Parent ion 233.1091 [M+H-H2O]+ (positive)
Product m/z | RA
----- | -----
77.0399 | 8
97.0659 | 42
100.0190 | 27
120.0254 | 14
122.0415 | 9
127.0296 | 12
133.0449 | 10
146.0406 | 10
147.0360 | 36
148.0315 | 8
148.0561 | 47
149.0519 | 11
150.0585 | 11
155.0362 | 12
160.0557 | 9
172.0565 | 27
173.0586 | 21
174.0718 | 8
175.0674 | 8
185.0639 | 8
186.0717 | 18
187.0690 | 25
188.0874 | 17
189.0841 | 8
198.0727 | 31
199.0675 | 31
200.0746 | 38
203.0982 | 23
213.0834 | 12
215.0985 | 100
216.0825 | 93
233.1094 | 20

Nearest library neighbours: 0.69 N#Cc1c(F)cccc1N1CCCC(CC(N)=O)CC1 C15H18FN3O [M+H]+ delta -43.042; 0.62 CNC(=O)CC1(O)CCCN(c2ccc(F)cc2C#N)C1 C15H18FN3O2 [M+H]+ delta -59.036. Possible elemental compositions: C13H15FN2O2 (+2.5 ppm), C11H20FO3P (-4.1 ppm), C12H20ClFO2 (-4.8 ppm), C13H18N2OS (-6.4 ppm); 13 CHNOPSFCl formulas within 10 ppm. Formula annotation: C13H15FN2O2. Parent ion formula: C13H14FN2O+. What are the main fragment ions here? 216.0825 C13H11FNO+; 215.0985 C13H12FN2+; 148.0561 C9H7FN+. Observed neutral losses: H3N (ammonia) to 216.0825; H2O (water) to 215.0985. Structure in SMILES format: N#Cc1c(F)cccc1NCC1(O)CCOCC1. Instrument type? Bruker timsTOF Pro 2. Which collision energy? stepped 20/40/60 eV. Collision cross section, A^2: 150.2.
